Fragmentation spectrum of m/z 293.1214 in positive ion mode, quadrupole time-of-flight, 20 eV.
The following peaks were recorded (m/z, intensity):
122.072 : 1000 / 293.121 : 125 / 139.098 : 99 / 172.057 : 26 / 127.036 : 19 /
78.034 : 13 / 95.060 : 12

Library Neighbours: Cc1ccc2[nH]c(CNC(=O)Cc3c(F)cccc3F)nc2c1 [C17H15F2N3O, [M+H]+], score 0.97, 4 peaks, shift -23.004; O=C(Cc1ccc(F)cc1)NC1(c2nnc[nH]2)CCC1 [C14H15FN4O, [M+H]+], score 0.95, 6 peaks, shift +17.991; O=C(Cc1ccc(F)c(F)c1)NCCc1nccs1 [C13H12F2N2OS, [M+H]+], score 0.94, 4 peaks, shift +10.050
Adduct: [M+H]+
Candidate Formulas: C14H14F2N4O (+1.9 ppm), C12H19F2N2O2P (-3.8 ppm), C12H20O8 (-5.8 ppm), C8H16F4N4O3 (-5.9 ppm); 30 CHNOPSFCl formulas within 10 ppm
Formula: C14H14F2N4O
Fragments: 139.098 C6H11N4+; 122.072 C6H8N3+
Smiles: O=C(Cc1cccc(F)c1F)NC1(c2nnc[nH]2)CCC1
